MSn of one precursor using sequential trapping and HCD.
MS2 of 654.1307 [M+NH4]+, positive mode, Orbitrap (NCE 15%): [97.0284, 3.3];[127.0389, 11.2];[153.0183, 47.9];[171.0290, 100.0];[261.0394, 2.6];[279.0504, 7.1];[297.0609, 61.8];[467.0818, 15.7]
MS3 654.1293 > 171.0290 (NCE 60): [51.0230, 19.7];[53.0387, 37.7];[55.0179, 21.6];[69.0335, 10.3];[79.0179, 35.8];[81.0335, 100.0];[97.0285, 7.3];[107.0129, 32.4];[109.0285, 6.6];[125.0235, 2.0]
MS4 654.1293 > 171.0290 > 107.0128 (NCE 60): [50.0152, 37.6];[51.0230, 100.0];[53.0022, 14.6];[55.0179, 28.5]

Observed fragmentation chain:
C27H28NO18+ -(C20H21NO13)-> C7H7O5+ -(CH4O3)-> C6H3O2+
Question: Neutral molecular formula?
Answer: C27H24O18
Question: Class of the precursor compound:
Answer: Phenylpropanoids and polyketides / Tannins
Question: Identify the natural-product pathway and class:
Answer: Shikimates and Phenylpropanoids; Phenolic acids (C6-C1); Gallotannins
Question: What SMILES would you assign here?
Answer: OC1C(OC(=O)c2cc(O)c(O)c(O)c2)OC(COC(=O)c2cc(O)c(O)c(O)c2)C(O)C1OC(=O)c1cc(O)c(O)c(O)c1
Question: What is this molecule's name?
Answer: 1,3,6-Tris-o-(3,4,5-trihydroxybenzoyl)hexopyranose
Question: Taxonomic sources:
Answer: Euphorbia lunulata, Euphorbia fischeriana, Euphorbia fischeri
